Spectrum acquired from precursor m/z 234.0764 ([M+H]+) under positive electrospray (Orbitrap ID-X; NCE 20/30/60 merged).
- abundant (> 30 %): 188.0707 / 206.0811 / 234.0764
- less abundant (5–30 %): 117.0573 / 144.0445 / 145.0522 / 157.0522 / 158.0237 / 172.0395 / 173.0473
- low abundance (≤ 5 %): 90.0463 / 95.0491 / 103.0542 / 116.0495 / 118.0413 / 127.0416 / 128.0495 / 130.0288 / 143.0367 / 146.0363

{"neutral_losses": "CO (carbon monoxide) to 206.0811; CH2O2 (formic acid (or H2O + CO)) to 188.0707", "formula": "C12H11NO4", "smiles": "COc1cc2ccc(C(=O)O)nc2cc1OC", "name": "6,7-Dimethoxyquinoline-2-carboxylic acid"}
